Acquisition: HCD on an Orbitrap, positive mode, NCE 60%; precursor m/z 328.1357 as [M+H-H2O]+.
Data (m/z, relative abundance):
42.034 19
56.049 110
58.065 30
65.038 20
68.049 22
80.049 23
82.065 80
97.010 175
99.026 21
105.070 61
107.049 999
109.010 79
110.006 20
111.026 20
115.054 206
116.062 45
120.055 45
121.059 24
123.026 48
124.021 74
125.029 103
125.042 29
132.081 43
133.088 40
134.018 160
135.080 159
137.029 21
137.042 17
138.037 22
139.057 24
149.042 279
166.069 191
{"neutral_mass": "345.1399", "precursor_ion": "C19H22NO2S+", "fragments": "166.069 C9H12NS+, 149.042 C9H9S+, 135.080 C9H11O+, 134.018 C8H6S+, 115.054 C9H7+, 107.049 C7H7O+, 97.010 C5H5S+, 56.049 C3H6N+", "diagnostic_ions": "107.049 = hydroxybenzyl", "formula": "C19H23NO3S", "rdbe": "9", "smiles": "CCOc1ccc(CC(=O)NCC(O)(c2cccs2)C2CC2)cc1"}
